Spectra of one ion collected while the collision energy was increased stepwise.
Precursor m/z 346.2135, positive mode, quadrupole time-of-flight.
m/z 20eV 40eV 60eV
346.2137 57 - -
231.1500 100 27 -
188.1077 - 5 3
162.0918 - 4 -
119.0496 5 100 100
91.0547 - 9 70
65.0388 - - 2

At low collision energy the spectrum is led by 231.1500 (C14H19N2O+); at high energy, 119.0496 (C8H7O+) takes over.
Ion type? [M+H]+. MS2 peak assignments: 231.1500 C14H19N2O+; 119.0496 C8H7O+; 91.0547 C7H7+. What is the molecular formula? C19H27N3O3. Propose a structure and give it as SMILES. Cc1ccc(C(=O)N2CCN(C(C)C(=O)N3CCOCC3)CC2)cc1. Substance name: 2-[4-(4-methylbenzoyl)piperazin-1-yl]-1-(morpholin-4-yl)propan-1-one.
